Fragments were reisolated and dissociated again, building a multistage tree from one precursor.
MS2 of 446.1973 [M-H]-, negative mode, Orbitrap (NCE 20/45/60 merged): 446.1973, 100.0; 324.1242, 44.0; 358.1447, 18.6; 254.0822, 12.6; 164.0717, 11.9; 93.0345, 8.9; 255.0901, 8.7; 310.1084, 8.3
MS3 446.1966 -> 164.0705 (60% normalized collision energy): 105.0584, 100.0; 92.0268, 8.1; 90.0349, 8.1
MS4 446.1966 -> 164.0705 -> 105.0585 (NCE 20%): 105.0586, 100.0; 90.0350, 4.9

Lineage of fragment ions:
C27H28NO5- -(C18H18O3)-> C9H10NO2- -(C2H3O2)-> C7H7N-
{"formula": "C27H29NO5", "smiles": "CCOc1ccc(C2C(C(=O)OC)=C(C)NC3=C2C(=O)CC(c2ccc(OC)cc2)C3)cc1"}
